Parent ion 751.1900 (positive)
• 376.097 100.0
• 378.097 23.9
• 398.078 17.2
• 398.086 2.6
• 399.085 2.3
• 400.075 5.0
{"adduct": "[2M+H]+", "formula": "C16H22ClNO5S", "instrument": "Bruker timsTOF Pro 2", "collision_energy": "20 eV", "ccs": "263.0"}
